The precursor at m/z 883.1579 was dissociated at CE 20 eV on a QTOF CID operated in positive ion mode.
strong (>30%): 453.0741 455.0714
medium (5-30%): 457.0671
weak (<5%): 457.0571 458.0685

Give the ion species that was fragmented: [2M+Na]+
Neutral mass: 430.0851
Give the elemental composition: C22H20Cl2N2O3
